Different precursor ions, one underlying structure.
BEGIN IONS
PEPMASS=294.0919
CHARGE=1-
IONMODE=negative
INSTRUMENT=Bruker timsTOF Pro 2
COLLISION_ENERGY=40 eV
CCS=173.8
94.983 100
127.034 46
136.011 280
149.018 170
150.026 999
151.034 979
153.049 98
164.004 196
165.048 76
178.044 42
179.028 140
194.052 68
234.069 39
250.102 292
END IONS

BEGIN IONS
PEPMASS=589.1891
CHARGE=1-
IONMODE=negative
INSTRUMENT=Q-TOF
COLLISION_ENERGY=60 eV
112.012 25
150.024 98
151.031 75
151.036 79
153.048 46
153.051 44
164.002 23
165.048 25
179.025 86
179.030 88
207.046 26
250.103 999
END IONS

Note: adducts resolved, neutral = 295.0992 from 294.0919 as [M-H]-; 295.0982 from 589.1891 as [2M-H]-.
FORMULA: C13H17N3O3S
FRAGMENTS: from the [2M-H]- precursor, 250.103 C12H16N3OS-, 179.030 C8H7N2OS-, 153.048 C7H9N2S-
SMILES: Cc1nn(C)c2sc(C(=O)N(CC(=O)O)C(C)C)cc12
NAME: 2-(1-{1,3-dimethyl-1H-thieno[2,3-c]pyrazol-5-yl}-N-(propan-2-yl)formamido)acetic acid
